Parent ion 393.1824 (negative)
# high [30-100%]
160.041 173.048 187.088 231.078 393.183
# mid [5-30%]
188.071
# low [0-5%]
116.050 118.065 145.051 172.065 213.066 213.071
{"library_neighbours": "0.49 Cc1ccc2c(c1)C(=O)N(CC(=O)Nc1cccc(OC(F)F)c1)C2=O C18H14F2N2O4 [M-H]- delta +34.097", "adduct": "[M-H]-", "candidate_formulas": "C23H26N2O4 (+1.1 ppm), C15H31Cl2F3N4 (+4.8 ppm), C15H28ClF5N4 (-6.6 ppm), C26H28ClF (+8.4 ppm), C18H29ClF6 (+8.8 ppm); 89 CHNOPSFCl formulas within 10 ppm", "formula": "C23H26N2O4", "smiles": "Cc1ccc2c(c1)C(=O)N(C(C)C(=O)NCC(CC(C)O)c1ccccc1)C2=O", "instrument": "Bruker timsTOF Pro 2", "collision_energy": "20/40/60 eV combined", "ccs": "196.2"}
